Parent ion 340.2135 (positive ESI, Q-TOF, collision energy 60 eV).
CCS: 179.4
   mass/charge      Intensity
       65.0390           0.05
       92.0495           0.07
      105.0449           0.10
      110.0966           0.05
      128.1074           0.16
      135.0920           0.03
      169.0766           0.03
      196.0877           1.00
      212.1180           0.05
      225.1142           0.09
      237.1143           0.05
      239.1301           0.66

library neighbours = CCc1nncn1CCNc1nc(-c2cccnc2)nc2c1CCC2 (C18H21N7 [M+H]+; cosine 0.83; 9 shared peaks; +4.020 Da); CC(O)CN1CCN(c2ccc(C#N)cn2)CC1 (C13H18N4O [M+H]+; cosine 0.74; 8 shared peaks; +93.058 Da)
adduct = [M+H]+
formula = C19H25N5O
rdbe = 10
smiles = N(CCN1CCC(O)CC1)c1nc(-c2cccnc2)nc2c1CCC2
